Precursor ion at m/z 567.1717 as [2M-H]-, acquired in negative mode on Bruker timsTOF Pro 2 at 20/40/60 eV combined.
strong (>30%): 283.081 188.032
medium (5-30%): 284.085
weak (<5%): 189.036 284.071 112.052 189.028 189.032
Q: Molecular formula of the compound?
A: C12H11F3N4O
Q: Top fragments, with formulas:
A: 283.081 C12H10F3N4O-
Q: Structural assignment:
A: Cc1nc(CNC(=O)c2ccc(C(F)(F)F)cc2)n[nH]1
Q: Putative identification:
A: N-[(5-methyl-1H-1,2,4-triazol-3-yl)methyl]-4-(trifluoromethyl)benzamide
